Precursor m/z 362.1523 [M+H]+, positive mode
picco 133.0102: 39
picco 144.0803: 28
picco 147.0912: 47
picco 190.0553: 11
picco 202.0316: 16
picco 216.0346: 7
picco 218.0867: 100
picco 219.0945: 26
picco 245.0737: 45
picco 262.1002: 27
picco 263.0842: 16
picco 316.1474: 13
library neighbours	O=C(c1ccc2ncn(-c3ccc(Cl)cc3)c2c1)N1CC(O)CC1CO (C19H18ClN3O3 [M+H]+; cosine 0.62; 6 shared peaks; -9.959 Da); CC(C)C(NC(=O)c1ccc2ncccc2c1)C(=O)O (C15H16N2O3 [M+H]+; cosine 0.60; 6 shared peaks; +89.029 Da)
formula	C18H23N3O3S
rdbe	9
smiles	CCCc1cc(-c2nc(CC(=O)NC(C(=O)O)C(C)C)cs2)ccn1
instrument	Orbitrap ID-X
collision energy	NCE 60
